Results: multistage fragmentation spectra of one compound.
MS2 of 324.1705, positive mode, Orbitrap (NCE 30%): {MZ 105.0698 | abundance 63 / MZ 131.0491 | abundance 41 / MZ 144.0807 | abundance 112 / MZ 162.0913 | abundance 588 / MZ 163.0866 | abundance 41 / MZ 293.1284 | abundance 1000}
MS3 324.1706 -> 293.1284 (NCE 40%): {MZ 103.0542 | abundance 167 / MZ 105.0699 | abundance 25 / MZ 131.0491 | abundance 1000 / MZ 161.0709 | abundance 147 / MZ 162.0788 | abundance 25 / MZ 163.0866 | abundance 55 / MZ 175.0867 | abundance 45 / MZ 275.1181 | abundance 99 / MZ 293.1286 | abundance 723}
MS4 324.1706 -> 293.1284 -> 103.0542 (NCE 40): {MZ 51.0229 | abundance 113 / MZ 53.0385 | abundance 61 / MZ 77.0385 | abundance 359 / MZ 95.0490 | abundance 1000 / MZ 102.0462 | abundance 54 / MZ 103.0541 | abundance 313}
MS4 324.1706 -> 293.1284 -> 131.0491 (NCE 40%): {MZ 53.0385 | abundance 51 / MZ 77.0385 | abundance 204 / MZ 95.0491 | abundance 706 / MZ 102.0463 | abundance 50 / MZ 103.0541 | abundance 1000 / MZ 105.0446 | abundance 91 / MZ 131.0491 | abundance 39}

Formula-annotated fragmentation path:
C19H22N3O2+ -(CH5N)-> C18H17N2O2+ -(C10H10N2O2)-> C8H7+
C19H22N3O2+ -(CH5N)-> C18H17N2O2+ -(C9H10N2O)-> C9H7O+
Adduct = [M+H]+
Formula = C19H21N3O2
Smiles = CNCCc1ccccc1C(=O)Nc1ccc2c(c1)CCC(=O)N2
